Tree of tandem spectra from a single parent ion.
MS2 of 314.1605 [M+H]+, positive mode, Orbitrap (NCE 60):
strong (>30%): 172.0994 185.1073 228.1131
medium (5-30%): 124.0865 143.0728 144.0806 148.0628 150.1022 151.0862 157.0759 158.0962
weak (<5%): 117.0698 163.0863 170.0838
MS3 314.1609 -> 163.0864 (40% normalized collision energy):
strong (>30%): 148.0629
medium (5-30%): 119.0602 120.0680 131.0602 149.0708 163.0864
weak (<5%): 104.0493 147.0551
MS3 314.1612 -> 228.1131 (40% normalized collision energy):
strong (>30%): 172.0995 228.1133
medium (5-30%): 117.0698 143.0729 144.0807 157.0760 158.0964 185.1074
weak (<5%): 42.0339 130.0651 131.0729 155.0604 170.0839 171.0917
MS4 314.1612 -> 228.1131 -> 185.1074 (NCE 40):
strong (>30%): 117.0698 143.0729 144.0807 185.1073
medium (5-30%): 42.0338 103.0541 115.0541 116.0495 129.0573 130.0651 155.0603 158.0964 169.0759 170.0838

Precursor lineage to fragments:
C16H20N5O2+ -(C7H9N3O)-> C9H11N2O+
C16H20N5O2+ -(C3H6N2O)-> C13H14N3O+ -(CHNO)-> C12H13N2+
{"formula": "C16H19N5O2", "smiles": "Cn1nccc1-c1ccc(CCNC(=O)N2CCNC2=O)cc1", "name": "N-{2-[4-(1-methyl-1H-pyrazol-5-yl)phenyl]ethyl}-2-oxoimidazolidine-1-carboxamide"}
